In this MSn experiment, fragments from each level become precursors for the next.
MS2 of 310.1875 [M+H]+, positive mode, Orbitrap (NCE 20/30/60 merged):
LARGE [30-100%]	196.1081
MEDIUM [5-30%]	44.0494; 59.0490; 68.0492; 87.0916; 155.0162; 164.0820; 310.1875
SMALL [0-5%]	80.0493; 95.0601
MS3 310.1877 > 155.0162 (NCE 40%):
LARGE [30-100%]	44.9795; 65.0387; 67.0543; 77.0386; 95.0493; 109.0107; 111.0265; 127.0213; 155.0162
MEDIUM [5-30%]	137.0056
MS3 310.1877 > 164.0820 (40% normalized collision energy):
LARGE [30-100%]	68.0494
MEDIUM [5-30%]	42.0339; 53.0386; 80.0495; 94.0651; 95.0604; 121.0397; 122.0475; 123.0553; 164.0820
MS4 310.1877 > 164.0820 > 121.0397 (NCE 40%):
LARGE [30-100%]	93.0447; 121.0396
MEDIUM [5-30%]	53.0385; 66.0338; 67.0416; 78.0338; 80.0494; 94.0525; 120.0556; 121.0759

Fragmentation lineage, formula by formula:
C14H24N5O3+ -(C6H14N2O2)-> C8H10N3O+ -(C2H5N)-> C6H5N2O+
1. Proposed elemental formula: C14H23N5O3
2. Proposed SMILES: COCCn1nc(C)c(NC(=O)N2CCNC(=O)C2C)c1C
